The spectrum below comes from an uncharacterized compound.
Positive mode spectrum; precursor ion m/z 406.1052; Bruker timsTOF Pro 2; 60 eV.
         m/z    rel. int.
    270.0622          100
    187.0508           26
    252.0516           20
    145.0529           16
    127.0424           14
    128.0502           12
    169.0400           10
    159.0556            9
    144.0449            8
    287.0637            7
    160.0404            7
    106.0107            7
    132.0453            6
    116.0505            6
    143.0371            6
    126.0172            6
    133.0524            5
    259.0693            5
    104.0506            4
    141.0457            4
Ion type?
[M+H]+
Which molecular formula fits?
C16H18F3N3O4S
Which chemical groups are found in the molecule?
amide; sulfonamide; benzene ring; pyridine; trifluoromethyl
Please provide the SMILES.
O=S(=O)(c1ccc2nc(O)cc(C(=O)NCC(F)(F)F)c2c1)N(CC)CC
